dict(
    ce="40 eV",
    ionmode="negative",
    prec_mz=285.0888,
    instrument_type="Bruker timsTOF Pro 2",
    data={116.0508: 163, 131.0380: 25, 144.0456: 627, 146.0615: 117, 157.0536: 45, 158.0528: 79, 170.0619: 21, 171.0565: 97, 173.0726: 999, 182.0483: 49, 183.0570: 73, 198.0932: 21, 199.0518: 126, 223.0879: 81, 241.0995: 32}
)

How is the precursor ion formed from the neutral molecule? [M-H]-
Which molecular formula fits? C15H14N2O4
Number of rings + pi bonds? 10
What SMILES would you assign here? O=C(O)C1CC1C(=O)NCc1cc(=O)[nH]c2ccccc12
